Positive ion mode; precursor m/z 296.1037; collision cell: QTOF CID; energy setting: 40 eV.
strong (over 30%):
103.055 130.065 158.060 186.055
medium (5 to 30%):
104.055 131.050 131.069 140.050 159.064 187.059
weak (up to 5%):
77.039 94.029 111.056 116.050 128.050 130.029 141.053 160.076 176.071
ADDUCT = [M+H]+
FORMULA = C16H13N3O3
SMILES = Cc1nc(-c2ccco2)ccc1C(=O)Nc1ncccc1O
